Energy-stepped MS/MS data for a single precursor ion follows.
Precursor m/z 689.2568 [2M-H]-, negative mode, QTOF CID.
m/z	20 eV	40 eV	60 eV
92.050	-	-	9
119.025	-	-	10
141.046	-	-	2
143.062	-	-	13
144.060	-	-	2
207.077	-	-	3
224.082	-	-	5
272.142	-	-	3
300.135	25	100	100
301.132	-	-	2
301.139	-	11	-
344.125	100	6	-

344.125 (C17H18N3O5-) rules the low-energy spectrum, and 300.135 (C16H18N3O3-) rules the high-energy one.
{"fragments": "344.125 C17H18N3O5-; 300.135 C16H18N3O3-; 143.062 C9H7N2-", "formula": "C17H19N3O5", "smiles": "COCC1CN(C(=O)c2cc(C(=O)O)nn2-c2ccccc2)CCO1"}
